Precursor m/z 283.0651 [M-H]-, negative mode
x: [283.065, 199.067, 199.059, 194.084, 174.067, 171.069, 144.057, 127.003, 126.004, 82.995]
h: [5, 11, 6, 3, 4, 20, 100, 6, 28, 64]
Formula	C14H12N4OS
Smiles	O=C(NCc1nc(-c2ccccc2)n[nH]1)c1cccs1
Instrument	Bruker timsTOF Pro 2
Collision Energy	40 eV
Ccs	169.9
